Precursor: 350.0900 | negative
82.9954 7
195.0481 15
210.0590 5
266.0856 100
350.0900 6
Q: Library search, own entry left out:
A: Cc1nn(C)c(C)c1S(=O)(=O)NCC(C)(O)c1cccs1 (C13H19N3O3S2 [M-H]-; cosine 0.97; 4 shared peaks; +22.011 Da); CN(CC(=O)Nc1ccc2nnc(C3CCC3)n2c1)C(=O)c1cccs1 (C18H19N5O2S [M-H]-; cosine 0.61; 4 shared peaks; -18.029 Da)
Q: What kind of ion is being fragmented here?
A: [M-H]-
Q: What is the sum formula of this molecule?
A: C17H21NO3S2
Q: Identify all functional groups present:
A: alcohol; sulfonamide; benzene ring; thiophene
Q: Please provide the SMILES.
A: CC(O)(CNS(=O)(=O)c1ccc2c(c1)CCCC2)c1cccs1
Q: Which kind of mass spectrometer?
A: Orbitrap ID-X
Q: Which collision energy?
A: 30% (normalized)
